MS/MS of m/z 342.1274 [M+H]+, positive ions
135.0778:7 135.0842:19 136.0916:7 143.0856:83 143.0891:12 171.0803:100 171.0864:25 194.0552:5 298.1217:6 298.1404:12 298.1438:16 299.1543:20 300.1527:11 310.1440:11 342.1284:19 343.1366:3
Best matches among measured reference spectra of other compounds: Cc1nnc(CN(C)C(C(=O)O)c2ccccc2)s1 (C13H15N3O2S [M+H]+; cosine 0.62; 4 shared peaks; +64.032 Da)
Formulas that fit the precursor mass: C18H19N3O2S (+1.0 ppm), C7H19ClF3N7O3 (+3.3 ppm), C20H20ClNO2 (+5.5 ppm); 64 CHNOPSFCl formulas within 10 ppm
Which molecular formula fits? C18H19N3O2S
Inferred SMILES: CN(Cc1nccs1)C(=O)NC(c1cc2ccccc2o1)C1CC1
Which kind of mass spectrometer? Bruker timsTOF Pro 2
Energy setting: 20 eV
CCS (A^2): 173.8
